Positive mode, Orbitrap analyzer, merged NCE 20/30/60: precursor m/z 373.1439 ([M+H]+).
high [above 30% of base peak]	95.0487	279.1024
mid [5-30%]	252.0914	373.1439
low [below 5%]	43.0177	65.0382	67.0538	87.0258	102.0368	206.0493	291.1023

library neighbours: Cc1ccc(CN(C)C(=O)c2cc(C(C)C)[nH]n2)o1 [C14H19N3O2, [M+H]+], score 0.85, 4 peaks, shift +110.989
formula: C17H20N6O2S
fragments: 279.1024 C11H15N6OS+; 95.0487 C6H7O+
groups: amide; thioether; furan; pyrazole; pyrimidine
smiles: Cc1ccc(CNC(=O)c2nc(N3CCSCC3)c3cnn(C)c3n2)o1
name: 1-METHYL-N-[(5-METHYLFURAN-2-YL)METHYL]-4-(THIOMORPHOLIN-4-YL)-1H-PYRAZOLO[3,4-D]PYRIMIDINE-6-CARBOXAMIDE
